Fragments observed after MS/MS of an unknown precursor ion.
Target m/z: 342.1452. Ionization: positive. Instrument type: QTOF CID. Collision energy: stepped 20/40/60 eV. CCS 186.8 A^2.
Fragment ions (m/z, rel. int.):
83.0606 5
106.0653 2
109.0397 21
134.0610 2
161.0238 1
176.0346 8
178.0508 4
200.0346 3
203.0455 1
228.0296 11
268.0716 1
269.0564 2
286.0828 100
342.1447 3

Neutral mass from [M+H]+: 342.1452 - 1.0073 = 341.1379 Da.
How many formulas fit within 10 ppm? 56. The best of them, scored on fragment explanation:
C11H19N9O2S -0.9 ppm, 100%
C18H19N3O4 +1.1 ppm, 100%
C9H18F3N9S +6.2 ppm, 100%
Tie-break: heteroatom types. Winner C18H19N3O4 (+1.1 ppm, RDBE 11); runner-up C11H19N9O2S needs more element kinds.
Main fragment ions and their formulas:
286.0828 C14H12N3O4+, loss of butene (C4H8)
178.0508 C9H8NO3+, loss of C9H12N2O
176.0346 C9H6NO3+, loss of C9H14N2O
109.0397 C5H5N2O+, loss of C13H15NO3
83.0606 C4H7N2+, loss of C14H13NO4
We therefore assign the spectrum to c1(C(=O)O)cc2cc(NC(=O)c3cn(C(C)(C)C)nc3C)ccc2o1, a compound of formula C18H19N3O4.
